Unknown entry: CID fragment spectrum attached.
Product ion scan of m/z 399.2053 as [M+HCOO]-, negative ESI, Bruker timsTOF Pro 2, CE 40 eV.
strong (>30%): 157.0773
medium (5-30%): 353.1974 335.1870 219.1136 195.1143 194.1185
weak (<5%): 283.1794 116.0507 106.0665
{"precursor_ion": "C21H27N4O4-", "neutral_losses": "CH2O2 (formic acid from the adduct) to 353.1974", "formula": "C20H26N4O2", "groups": "amide, benzene ring, pyrazole", "smiles": "Cc1ccccc1-n1cc(C(=O)NC2(C(N)=O)CCC(C)(C)CC2)cn1"}
